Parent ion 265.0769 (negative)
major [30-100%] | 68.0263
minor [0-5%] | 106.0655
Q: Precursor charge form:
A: [M-H]-
Q: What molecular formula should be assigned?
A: C11H14N4O2S
Q: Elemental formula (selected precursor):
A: C11H13N4O2S-
Q: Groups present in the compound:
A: sulfonamide; benzene ring
Q: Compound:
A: 4-methyl-N-[2-(1H-1,2,4-triazol-1-yl)ethyl]benzene-1-sulfonamide
Q: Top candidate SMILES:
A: Cc1ccc(S(=O)(=O)NCCn2cncn2)cc1
Q: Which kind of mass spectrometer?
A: Bruker timsTOF Pro 2
Q: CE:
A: 60 eV
Q: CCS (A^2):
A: 159.9
